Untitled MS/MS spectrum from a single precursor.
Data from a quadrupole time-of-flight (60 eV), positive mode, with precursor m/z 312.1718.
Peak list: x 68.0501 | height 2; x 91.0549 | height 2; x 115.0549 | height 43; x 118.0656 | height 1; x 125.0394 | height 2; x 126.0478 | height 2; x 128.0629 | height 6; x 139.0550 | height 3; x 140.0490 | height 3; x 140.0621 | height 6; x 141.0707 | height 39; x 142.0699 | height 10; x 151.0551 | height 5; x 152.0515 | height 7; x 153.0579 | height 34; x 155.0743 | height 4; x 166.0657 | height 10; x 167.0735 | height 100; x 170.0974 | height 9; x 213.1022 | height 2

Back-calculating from [M+H]+, 312.1718 - 1.0073 yields a neutral mass of 311.1645 Da.
25 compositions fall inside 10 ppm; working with C18H21N3O2 (+3.7 ppm; RDBE 10).
Working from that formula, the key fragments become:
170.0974 C12H12N+, loss of C6H10N2O2
167.0735 C12H9N+, loss of C6H13N2O2
166.0657 C12H8N+, loss of C6H14N2O2
153.0579 C11H7N+, loss of C7H15N2O2
152.0515 C11H6N+, loss of C7H16N2O2
Likely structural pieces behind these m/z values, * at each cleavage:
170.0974 *c1cncc(-c2cccc(C)c2)c1
167.0735 *c1cncc(-c2cccc(C)c2)c1
166.0657 *c1cncc(-c2cccc(C)c2)c1
153.0579 *c1cccc(-c2cncc(*)c2)c1
Taken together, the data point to COC1CNCC1NC(=O)c1cncc(-c2cccc(C)c2)c1 (C18H21N3O2).
